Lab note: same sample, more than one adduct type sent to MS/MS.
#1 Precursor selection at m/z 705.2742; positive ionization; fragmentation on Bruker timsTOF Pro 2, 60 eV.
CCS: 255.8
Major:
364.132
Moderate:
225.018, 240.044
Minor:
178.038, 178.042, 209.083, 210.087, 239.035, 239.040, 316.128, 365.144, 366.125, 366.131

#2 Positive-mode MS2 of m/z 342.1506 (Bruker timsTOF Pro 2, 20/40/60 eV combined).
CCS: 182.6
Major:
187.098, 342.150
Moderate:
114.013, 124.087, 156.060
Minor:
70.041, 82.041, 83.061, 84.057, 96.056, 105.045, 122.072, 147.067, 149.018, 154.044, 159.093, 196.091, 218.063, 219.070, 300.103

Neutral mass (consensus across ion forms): 341.1425 from 705.2742 as [2M+Na]+; 341.1433 from 342.1506 as [M+H]+
Q: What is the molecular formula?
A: C16H19N7S
Q: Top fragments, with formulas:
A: from the [M+H]+ precursor, 187.098 C10H11N4+; 156.060 C6H10N3S+; 124.087 C6H10N3+; 114.013 C3H4N3S+; 70.041 C2H4N3+
Q: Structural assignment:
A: C=CCn1c(SCc2ncnn2CCC)nnc1-c1cccnc1
